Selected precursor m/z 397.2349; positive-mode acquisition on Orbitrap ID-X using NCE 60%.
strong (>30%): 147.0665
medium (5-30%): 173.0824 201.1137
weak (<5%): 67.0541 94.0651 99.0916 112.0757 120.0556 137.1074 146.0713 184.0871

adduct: [M+H]+
neutral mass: 396.2274
precursor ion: C21H29N6O2+
fragments: 201.1137 C11H13N4+; 173.0824 C9H9N4+; 147.0665 C7H7N4+
formula: C21H28N6O2
rdbe: 11
groups: amide; tertiary amine; aniline nitrogen; piperidine; piperazine; pyrazole; alkyne
smiles: CC(=O)N1CCN(CC#CCOC2CCN(c3nccn4nccc34)CC2)CC1
